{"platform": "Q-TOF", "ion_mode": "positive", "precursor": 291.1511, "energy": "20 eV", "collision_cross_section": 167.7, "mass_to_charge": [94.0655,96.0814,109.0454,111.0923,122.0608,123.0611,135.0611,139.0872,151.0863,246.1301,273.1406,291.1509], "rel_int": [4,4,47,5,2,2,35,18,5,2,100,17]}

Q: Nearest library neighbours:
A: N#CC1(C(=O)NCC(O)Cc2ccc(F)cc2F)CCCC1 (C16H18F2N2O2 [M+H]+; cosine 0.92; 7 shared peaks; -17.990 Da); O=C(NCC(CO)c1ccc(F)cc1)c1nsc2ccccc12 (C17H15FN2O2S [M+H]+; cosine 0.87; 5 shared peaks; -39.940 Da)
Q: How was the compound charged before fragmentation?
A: [M+H]+
Q: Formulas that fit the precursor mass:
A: C16H19FN2O2 (+2.6 ppm), C13H23ClF4 (+4.8 ppm), C16H22N2OS (-5.0 ppm), C10H21F3N2O4 (-5.2 ppm), C19H18N2O (+6.6 ppm); 20 CHNOPSFCl formulas within 10 ppm
Q: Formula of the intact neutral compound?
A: C16H19FN2O2
Q: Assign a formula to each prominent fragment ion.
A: 273.1406 C16H18FN2O+, 151.0863 C8H11N2O+, 135.0611 C9H8F+, 111.0923 C6H11N2+, 109.0454 C7H6F+, 96.0814 C6H10N+, 94.0655 C6H8N+
Q: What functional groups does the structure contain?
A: amide, alcohol, nitrile, benzene ring, aryl fluoride
Q: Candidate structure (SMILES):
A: N#CC1(C(=O)NC(CO)Cc2ccc(F)cc2)CCCC1
